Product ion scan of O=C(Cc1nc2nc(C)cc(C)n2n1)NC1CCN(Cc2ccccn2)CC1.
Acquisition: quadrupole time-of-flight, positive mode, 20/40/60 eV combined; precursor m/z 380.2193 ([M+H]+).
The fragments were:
DOMINANT (above 30% of base peak) | 175.124 [C11H15N2+] 189.078 [C9H9N4O+] 380.220 [C20H26N7O+]
INTERMEDIATE (5-30%) | 92.050 [C6H6N+] 93.058 [C6H7N+] 121.077 [C7H9N2+] 134.072 144.081 [C10H10N+] 161.083 [C8H9N4+] 188.094 [C9H10N5+] 192.150 [C11H18N3+]
MINOR (below 5%) | 68.050 [C4H6N+] 82.065 [C5H8N+] 83.073 [C5H9N+] 94.065 [C6H8N+] 107.061 [C6H7N2+] 152.083
